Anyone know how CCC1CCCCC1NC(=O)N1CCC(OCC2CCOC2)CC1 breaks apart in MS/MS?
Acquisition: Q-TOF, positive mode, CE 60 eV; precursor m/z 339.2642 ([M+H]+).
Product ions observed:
faint, ≤ 5 %: [110.0610 [C6H8NO+], 69.0712 [C5H9+], 112.0765 [C6H10NO+]]
moderate, 5–30 %: [83.0500 [C5H7O+], 82.0665 [C5H8N+]]
intense, > 30 %: [84.0819 [C5H10N+]]
Collision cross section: 180.2
